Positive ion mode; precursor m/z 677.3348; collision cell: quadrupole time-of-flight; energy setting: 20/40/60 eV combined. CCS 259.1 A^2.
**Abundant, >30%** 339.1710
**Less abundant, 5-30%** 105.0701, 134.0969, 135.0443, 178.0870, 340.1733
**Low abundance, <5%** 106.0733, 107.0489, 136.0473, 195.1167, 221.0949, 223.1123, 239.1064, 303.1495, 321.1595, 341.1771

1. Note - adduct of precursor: [2M+H]+
2. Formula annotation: C20H22N2O3
3. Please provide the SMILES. Cc1ccc(CN2CCC(NCc3ccc(C(=O)O)cc3)C2=O)cc1
